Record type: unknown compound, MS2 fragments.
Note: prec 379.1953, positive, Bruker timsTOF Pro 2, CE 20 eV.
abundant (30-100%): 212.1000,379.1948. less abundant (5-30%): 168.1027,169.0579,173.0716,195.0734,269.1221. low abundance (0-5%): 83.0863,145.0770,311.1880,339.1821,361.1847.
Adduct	[M+H]+
Formula	C19H24F2N4O2
Smiles	CC(NC(=O)CNC(=O)C1CCCCC1)c1nc2ccccc2n1C(F)F
